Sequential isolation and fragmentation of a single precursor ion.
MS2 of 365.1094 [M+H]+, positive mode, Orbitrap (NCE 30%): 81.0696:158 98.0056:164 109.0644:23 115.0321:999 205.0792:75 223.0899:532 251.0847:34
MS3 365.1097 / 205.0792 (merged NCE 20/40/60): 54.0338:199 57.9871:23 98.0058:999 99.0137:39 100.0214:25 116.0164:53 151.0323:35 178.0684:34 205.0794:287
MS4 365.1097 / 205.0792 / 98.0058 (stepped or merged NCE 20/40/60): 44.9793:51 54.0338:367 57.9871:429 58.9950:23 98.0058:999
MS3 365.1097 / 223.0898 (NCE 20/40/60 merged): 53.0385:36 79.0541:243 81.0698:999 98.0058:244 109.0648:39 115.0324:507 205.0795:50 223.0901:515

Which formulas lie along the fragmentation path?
C16H21N4O2S2+, minus C5H8N2O2S gives C11H13N2S+, minus C7H9N gives C4H4NS+
C16H21N4O2S2+, minus C5H6N2OS gives C11H15N2OS+
{"formula": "C16H20N4O2S2", "smiles": "O=C(NCc1nccs1)C1CCC(C(=O)NCc2nccs2)CC1"}
